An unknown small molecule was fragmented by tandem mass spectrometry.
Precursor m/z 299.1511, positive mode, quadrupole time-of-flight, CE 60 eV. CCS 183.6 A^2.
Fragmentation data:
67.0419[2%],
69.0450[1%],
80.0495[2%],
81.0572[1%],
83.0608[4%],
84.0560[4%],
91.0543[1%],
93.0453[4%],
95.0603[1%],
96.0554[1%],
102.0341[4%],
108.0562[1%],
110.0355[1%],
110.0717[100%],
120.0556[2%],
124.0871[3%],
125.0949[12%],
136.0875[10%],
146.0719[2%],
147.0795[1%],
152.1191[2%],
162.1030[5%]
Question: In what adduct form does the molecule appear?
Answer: [M+H]+
Question: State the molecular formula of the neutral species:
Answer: C16H18N4O2
Question: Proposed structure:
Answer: CC(Oc1ccc(C#N)cc1)C(=O)Nc1cc(C(C)C)n[nH]1
